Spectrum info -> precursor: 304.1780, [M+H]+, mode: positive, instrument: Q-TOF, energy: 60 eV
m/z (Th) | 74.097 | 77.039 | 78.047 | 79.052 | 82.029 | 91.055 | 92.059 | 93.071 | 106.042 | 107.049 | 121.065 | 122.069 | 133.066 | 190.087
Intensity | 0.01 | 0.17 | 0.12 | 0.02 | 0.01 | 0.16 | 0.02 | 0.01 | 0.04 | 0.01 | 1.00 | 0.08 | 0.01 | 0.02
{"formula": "C15H21N5O2", "smiles": "COc1ccc(CC(=O)N(Cc2nnn[nH]2)CC(C)C)cc1"}
